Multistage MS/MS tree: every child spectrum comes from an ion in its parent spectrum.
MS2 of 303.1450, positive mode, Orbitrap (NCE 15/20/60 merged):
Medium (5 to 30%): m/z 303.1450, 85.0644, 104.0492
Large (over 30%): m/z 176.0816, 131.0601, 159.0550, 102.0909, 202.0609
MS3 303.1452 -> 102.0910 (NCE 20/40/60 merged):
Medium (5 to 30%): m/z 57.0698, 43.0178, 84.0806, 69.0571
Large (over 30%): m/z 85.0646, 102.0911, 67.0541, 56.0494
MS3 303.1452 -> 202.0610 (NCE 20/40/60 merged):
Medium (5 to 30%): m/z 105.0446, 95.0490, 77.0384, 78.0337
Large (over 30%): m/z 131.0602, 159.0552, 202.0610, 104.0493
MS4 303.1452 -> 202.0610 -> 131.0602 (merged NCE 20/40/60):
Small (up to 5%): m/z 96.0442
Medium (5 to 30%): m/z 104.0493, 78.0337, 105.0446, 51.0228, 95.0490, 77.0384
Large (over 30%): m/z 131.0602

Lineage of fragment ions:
C15H19N4O3+ -(C10H7N3O2)-> C5H12NO+
C15H19N4O3+ -(C5H11NO)-> C10H8N3O2+ -(C2HNO2)-> C8H7N2+
{"adduct": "[M+H]+", "formula": "C15H18N4O3", "smiles": "O=C(NCc1nccnc1-c1ccoc1)NCC1CCCO1"}
